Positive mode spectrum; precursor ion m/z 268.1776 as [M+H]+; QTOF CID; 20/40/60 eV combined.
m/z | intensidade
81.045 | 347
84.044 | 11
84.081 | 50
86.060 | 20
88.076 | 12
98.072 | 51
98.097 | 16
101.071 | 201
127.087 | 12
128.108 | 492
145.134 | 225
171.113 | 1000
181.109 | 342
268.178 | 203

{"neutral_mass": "267.1695", "precursor_ion": "C12H22N5O2+", "formula": "C12H21N5O2", "rdbe": "5", "groups": "tertiary amine; urea; morpholine; pyrazole", "smiles": "CC(CN1CCOCC1)NC(=O)NCc1cc[nH]n1", "name": "1-[1-(morpholin-4-yl)propan-2-yl]-3-[(1H-pyrazol-3-yl)methyl]urea"}
